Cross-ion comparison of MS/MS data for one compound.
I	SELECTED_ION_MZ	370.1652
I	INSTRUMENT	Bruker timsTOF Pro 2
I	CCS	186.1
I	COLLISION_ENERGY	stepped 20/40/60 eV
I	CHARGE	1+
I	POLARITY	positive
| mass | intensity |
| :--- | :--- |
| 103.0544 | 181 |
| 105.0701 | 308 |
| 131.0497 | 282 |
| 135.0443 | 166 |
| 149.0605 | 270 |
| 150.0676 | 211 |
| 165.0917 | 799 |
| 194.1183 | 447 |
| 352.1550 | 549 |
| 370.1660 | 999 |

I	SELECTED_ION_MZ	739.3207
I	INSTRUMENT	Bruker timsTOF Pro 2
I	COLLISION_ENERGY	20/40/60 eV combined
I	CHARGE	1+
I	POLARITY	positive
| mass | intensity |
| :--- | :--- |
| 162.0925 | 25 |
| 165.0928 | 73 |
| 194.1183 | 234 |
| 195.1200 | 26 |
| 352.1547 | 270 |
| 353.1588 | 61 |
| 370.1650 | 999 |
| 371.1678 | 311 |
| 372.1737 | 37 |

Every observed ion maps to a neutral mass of 369.1579 from 370.1652 as [M+H]+, 369.1567 from 739.3207 as [2M+H]+.
{"formula": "C21H23NO5", "fragments": "from the [2M+H]+ precursor, 370.1650 C21H24NO5+; 352.1547 C21H22NO4+; 194.1183 C11H16NO2+; 165.0928 C10H13O2+", "name": "4-[3-(6,7-dimethoxy-1,2,3,4-tetrahydroisoquinolin-2-yl)-3-oxopropyl]benzoic acid", "smiles": "COc1cc2c(cc1OC)CN(C(=O)CCc1ccc(C(=O)O)cc1)CC2"}
